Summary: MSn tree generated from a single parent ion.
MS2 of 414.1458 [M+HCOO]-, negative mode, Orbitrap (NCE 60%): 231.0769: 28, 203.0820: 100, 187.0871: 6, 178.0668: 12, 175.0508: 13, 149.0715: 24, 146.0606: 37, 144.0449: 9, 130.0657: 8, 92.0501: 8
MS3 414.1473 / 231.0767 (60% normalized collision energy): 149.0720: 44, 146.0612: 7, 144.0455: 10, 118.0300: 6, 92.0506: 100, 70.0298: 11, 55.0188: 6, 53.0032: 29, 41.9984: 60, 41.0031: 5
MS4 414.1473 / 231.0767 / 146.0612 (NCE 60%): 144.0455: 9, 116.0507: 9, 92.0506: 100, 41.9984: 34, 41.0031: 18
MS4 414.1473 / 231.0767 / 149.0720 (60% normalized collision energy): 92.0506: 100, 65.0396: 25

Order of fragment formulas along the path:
C21H21FN3O5-, minus C9H10FNO2 gives C12H11N2O3-, minus C3H3NO2 gives C9H8NO-
C21H21FN3O5-, minus C9H10FNO2 gives C12H11N2O3-, minus C4H2O2 gives C8H9N2O-
1. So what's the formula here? C20H20FN3O3
2. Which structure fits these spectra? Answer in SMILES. c1(C)cc(N2CC(C(=O)Nc3cccc(C(=O)NC)c3)CC2=O)ccc1F
